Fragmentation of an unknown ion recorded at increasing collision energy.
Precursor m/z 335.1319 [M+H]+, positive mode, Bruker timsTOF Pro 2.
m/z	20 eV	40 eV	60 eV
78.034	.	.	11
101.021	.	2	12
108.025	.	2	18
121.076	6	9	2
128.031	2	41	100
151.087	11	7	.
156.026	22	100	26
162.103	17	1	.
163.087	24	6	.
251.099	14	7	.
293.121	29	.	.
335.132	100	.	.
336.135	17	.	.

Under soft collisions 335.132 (C16H17F2N4O2+) leads; under hard collisions 128.031 (C6H4F2N+) leads.
Fragments: 293.121 C14H15F2N4O+; 251.099 C13H13F2N2O+; 162.103 C9H12N3+; 156.026 C7H4F2NO+; 151.087 C8H11N2O+; 128.031 C6H4F2N+; 108.025 C6H3FN+; 78.034 C5H4N+
Formula: C16H16F2N4O2
Smiles: n1nc(C)oc1C12CCC1CCN2C(=O)c1ccc(C(F)F)nc1
